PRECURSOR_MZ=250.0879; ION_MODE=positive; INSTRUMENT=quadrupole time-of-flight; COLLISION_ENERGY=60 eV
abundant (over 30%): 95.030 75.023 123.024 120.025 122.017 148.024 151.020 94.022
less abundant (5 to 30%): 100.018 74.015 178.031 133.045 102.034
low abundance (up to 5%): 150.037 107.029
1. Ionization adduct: [M+H]+
2. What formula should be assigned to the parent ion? C13H13FNO3+
3. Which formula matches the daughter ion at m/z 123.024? C7H4FO+
4. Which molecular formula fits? C13H12FNO3
5. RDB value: 8
6. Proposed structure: O=C1c2ccc(F)cc2C(=O)N1CC1CCOC1
7. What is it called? 5-fluoro-2-[(oxolan-3-yl)methyl]-2,3-dihydro-1H-isoindole-1,3-dione
